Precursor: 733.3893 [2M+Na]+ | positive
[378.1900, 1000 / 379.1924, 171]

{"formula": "C19H25N5O2", "instrument": "Bruker timsTOF Pro 2", "collision_energy": "20/40/60 eV combined", "ccs": "268.1"}
